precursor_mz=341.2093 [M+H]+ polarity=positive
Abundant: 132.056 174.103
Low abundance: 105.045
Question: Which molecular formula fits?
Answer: C18H24N6O
Question: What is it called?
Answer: (2S,3S)-2-(1-methyl-1H-imidazol-2-yl)-N-{[1-(propan-2-yl)-1H-pyrazolo[3,4-b]pyridin-5-yl]methyl}oxolan-3-amine
Question: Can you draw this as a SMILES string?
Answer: CC(C)n1ncc2cc(CNC3CCOC3c3nccn3C)cnc21
Question: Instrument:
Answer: Bruker timsTOF Pro 2
Question: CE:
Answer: 40 eV
Question: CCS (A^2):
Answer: 181.1
